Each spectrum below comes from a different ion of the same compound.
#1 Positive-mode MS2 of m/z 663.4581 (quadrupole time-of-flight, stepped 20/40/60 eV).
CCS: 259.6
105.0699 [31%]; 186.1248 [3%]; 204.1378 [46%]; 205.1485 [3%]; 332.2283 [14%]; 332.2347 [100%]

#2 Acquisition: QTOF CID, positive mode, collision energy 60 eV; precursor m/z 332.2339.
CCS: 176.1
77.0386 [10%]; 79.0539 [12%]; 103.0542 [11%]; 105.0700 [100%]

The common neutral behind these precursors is 331.2254 from 663.4581 as [2M+H]+; 331.2266 from 332.2339 as [M+H]+.
{"formula": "C19H29N3O2", "fragments": "from the [M+H]+ precursor, 105.0700 C8H9+; 103.0542 C8H7+; 79.0539 C6H7+; 77.0386 C6H5+", "smiles": "CCC(Cc1ccc(C)cc1)N(C)C(=O)NC1CCC(=O)N(C)C1"}
